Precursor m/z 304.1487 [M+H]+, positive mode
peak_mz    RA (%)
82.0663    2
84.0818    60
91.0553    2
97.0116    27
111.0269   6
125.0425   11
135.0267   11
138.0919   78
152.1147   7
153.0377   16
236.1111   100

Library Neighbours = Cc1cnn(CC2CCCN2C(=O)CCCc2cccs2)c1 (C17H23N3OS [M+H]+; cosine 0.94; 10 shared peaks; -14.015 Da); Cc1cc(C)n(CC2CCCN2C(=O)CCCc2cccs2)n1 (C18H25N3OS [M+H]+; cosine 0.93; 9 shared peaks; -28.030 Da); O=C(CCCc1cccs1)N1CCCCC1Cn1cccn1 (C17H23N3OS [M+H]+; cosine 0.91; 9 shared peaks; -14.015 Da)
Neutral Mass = 303.1405
Formula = C16H21N3OS
Fragments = 236.1111 C13H18NOS+, 138.0919 C8H12NO+, 84.0818 C5H10N+
Rdbe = 8
Groups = amide; pyrrolidine; thiophene; pyrazole
Smiles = C1(Cn2cccn2)CCCN1C(=O)CCCc1cccs1
Instrument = Bruker timsTOF Pro 2
Collision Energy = 40 eV
Ccs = 165.5
